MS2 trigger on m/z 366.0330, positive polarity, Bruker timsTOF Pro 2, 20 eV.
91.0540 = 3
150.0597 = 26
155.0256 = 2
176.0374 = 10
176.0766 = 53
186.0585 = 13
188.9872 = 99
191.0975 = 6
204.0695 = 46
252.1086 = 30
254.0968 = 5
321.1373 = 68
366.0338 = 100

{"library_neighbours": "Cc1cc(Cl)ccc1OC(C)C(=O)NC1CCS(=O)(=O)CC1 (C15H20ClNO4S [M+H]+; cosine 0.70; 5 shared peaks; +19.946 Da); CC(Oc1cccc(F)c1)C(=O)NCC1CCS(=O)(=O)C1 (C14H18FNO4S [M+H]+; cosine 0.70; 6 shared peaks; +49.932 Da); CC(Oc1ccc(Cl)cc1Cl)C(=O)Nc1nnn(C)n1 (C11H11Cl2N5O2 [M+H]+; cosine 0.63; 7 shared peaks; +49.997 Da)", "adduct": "[M+H]+", "formula": "C14H17Cl2NO4S", "rdbe": "6", "groups": "amide; sulfone; benzene ring; aryl chloride", "smiles": "CC(Oc1ccc(Cl)cc1Cl)C(=O)NC1CCS(=O)(=O)CC1"}
